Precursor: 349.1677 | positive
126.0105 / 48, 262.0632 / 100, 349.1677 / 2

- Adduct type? [M+H]+
- So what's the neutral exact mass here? 348.1605
- Neutral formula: C19H25ClN2O2
- Determine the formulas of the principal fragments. 262.0632 C14H13ClNO2+; 126.0105 C6H5ClN+
- Annotated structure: CCCCCNCc1ccc(OCc2ccc(Cl)nc2)c(OC)c1
- Which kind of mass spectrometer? Orbitrap ID-X
- Energy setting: NCE 15%
